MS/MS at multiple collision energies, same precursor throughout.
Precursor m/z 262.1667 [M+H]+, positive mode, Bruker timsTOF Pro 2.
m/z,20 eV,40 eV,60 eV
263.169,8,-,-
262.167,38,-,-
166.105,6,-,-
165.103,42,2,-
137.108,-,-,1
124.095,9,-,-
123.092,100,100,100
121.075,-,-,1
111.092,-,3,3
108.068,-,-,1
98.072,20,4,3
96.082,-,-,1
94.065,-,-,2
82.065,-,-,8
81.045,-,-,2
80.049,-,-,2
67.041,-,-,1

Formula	C13H19N5O
Name	N-(1-methyl-1H-pyrazol-3-yl)-3-(1,3,5-trimethyl-1H-pyrazol-4-yl)propanamide
Smiles	Cc1nn(C)c(C)c1CCC(=O)Nc1ccn(C)n1
